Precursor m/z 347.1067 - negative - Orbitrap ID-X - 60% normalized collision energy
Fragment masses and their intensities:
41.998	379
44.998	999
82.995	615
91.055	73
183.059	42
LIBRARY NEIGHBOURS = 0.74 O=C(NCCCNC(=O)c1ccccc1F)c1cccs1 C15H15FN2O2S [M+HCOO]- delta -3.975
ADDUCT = [M+HCOO]-
CANDIDATE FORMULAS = C16H18N2O2S (-1.3 ppm), C10H17F3N2O5 (-1.5 ppm), C24H14 (-3.5 ppm), C12H21ClF2O4 (-3.8 ppm); 24 CHNOPSFCl formulas within 5 ppm
FORMULA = C16H18N2O2S
FRAGMENTS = 91.055 C7H7-; 82.995 C4H3S-; 41.998 CNO-
RDBE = 9
SMILES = O=C(Cc1ccccc1)NCCCNC(=O)c1cccs1
